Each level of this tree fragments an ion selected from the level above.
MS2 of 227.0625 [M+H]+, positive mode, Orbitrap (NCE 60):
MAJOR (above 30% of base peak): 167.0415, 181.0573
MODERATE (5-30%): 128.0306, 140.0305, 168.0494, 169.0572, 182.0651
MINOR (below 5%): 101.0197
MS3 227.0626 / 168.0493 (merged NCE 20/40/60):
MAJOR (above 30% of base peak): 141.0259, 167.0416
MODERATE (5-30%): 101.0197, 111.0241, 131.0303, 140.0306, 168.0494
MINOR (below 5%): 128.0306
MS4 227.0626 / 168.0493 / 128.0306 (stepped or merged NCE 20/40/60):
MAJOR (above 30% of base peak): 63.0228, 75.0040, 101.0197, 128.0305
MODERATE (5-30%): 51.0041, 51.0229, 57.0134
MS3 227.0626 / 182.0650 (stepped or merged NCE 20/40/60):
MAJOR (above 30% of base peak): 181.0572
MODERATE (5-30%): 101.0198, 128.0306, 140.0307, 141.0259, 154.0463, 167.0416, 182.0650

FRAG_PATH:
C10H9F2N2O2+, minus C2H3O2 gives C8H6F2N2+, minus C2H2N gives C6H4F2N+
C10H9F2N2O2+, minus CHO2 gives C9H8F2N2+
formula	C10H8F2N2O2
smiles	Cc1nc2cc(F)c(F)cc2n1CC(=O)O
name	2-(5,6-difluoro-2-methyl-1H-1,3-benzodiazol-1-yl)acetic acid
